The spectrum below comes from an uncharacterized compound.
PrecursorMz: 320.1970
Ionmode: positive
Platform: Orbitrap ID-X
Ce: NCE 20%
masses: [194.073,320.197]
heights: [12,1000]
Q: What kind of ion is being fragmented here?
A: [M+H]+
Q: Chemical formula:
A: C17H25N3O3
Q: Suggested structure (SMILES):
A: O=C(c1cnc2n1CCCC2)N1CCOC2(CCOCC2)CC1
